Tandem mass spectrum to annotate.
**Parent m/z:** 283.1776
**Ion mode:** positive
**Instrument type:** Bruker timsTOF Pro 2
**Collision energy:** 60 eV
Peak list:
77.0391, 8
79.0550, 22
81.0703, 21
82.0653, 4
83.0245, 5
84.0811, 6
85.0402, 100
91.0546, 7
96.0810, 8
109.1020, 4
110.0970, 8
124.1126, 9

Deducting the [M+H]+ adduct from the precursor gives 283.1776 - 1.0073 = 282.1703 Da.
A 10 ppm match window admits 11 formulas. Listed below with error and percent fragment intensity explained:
C13H22N4O3 +4.0 ppm, 100%
C11H19FN8 -4.8 ppm, 48%
C11H24F2N4S +4.8 ppm, 30%
C13H22F4N2 -5.6 ppm, 30%
C8H20F2N8O -8.8 ppm, 79%
Highest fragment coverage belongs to C13H22N4O3, which deviates by +4.0 ppm and has RDBE 5.
Assigned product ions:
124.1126 C8H14N+, loss of C5H9N3O3
110.0970 C7H12N+, loss of C6H11N3O3
96.0810 C6H10N+, loss of C7H13N3O3
85.0402 C3H5N2O+, loss of C10H18N2O2
84.0811 C5H10N+, loss of C8H13N3O3
81.0703 C6H9+, loss of C7H14N4O3
79.0550 C6H7+, loss of C7H16N4O3
Parts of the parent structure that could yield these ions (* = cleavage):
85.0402 *c1nc(C)no1
Record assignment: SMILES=O=C(NCCCC1CCCCO1)NCc1nc(C)no1; formula=C13H22N4O3
